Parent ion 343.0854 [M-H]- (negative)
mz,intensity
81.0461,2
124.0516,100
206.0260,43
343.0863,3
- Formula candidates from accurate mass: C14H15F3N4OS (+2.4 ppm), C13H17FN4O4S (-8.1 ppm), C16H18F2O4S (+9.6 ppm); 91 CHNOPSFCl formulas within 10 ppm
- Proposed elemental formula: C14H15F3N4OS
- In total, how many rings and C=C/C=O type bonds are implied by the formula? 8
- Please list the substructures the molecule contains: amide, piperidine, pyrazole, thiazole, trifluoromethyl
- Report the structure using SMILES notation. O=C(Cc1ccn[nH]1)N1CCCC(c2nc(C(F)(F)F)cs2)C1
- Name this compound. 2-(1H-pyrazol-5-yl)-1-{3-[4-(trifluoromethyl)-1,3-thiazol-2-yl]piperidin-1-yl}ethan-1-one
- MS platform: Bruker timsTOF Pro 2
- Which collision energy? 20 eV
- CCS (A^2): 172.8
